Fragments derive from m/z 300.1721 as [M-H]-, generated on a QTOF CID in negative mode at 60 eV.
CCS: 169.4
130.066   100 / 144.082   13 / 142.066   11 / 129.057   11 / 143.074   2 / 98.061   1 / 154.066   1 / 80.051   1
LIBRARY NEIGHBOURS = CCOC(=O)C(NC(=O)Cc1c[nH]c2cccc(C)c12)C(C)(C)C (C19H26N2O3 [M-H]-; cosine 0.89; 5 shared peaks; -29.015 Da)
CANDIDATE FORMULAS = C17H23N3O2 (+1.2 ppm), C12H26F3N3S (-1.9 ppm), C14H27ClF3N (+3.2 ppm), C15H28NO3P (-4.3 ppm), C12H23F4N3O (+5.5 ppm); 14 CHNOPSFCl formulas within 10 ppm
FORMULA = C17H23N3O2
FRAGMENTS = 144.082 C10H10N-, 142.066 C10H8N-, 130.066 C9H8N-, 129.057 C9H7N-
SMILES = Cc1cccc2[nH]cc(CCNC(=O)N3CCOC(C)C3)c12
